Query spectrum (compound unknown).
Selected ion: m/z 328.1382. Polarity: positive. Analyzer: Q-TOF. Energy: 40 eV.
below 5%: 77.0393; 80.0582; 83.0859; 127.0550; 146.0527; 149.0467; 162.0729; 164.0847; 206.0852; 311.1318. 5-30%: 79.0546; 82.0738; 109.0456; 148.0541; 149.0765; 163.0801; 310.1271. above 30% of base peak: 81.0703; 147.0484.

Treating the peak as [M+H]+ leaves a neutral of 328.1382 - 1.0073 = 327.1309 Da.
Mass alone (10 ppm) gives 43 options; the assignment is C16H22FNO3S, error +1.5 ppm, RDBE 6.
Observed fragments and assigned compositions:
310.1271 C16H21FNO2S+, loss of water (H2O)
162.0729 C10H9FN+, loss of C6H14O3S
149.0765 C10H10F+, loss of C6H13NO3S
147.0484 C6H11O2S+, loss of C10H12FNO
109.0456 C7H6F+, loss of C9H17NO3S; fluorobenzyl
83.0859 C6H11+, loss of C10H12FNO3S
81.0703 C6H9+, loss of C10H14FNO3S
79.0546 C6H7+, loss of C10H16FNO3S
Which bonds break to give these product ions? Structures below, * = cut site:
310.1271 *C1CC(c2ccc(F)cc2)N(CC2CCS(=O)(=O)CC2)C1
162.0729 *C1CC(c2ccc(F)cc2)N(*)C1
147.0484 *CC1CCS(=O)(=O)CC1
109.0456 *C(*)c1ccc(F)cc1
Solution: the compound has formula C16H22FNO3S and SMILES O=S1(=O)CCC(CN2CC(O)CC2c2ccc(F)cc2)CC1.
